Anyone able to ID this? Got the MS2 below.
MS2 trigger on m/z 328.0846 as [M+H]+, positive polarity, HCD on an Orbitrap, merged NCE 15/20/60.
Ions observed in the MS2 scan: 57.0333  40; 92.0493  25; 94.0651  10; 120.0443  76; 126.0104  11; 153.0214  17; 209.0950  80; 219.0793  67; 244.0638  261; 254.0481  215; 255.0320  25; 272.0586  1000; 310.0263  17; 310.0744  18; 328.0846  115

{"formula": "C17H14ClN3O2", "smiles": "n1c(-c2ccccc2NC(=O)CC)c(=O)[nH]c2ccc(Cl)cc12"}
